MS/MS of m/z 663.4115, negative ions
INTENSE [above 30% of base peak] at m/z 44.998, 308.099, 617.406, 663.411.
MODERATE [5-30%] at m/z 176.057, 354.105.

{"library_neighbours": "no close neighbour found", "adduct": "[M+HCOO]-", "formula": "C36H58O8", "rdbe": "8", "class": "Lipids and lipid-like molecules / Prenol lipids", "np_class": "Terpenoids; Triterpenoids", "smiles": "CC1OC(OC2CCC3(C)C(CCC4(C)C3C=CC3=C5CC(C)(C)CCC5(CO)C(O)CC34C)C2(C)CO)C(O)C(O)C1O", "name": "Prosapogenin D", "main_family": "Apiaceae", "instrument": "Orbitrap ID-X", "collision_energy": "NCE 20"}
